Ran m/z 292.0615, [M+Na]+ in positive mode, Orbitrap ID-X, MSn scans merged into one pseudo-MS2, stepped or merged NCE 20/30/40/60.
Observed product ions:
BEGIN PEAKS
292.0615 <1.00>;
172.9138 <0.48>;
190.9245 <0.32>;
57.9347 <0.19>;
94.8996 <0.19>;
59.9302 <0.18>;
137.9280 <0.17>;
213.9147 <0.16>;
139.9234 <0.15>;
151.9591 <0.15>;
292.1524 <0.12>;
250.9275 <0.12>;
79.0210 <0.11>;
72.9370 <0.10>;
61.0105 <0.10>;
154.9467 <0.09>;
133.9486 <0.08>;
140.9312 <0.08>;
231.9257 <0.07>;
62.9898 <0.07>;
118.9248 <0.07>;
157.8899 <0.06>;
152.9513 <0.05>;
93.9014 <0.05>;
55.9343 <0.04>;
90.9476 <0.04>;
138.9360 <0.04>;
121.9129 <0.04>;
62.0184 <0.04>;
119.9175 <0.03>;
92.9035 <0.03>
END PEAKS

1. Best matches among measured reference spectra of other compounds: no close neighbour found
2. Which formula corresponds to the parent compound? C12H15NO4S
3. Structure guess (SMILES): O=C(O)C1CCCCN1S(=O)(=O)c1ccccc1
